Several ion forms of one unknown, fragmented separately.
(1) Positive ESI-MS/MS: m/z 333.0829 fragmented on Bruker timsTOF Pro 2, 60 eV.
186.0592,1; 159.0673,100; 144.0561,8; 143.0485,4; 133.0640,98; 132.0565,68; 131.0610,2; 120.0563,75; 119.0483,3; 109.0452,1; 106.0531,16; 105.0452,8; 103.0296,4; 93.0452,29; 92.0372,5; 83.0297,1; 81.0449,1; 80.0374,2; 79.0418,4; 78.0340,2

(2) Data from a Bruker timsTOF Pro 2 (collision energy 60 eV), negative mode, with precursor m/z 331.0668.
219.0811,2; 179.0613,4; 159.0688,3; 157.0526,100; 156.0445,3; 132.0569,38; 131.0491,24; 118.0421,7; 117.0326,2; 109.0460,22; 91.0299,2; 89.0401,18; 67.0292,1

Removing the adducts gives 332.0756 from 333.0829 as [M+H]+; 332.0741 from 331.0668 as [M-H]-.
formula: C15H13FN4O2S
fragments: from the [M-H]- precursor, 109.0460 C7H6F-, 89.0401 C7H5-
smiles: N(c1cccnc1-n1cccn1)S(=O)(=O)c1cc(C)ccc1F
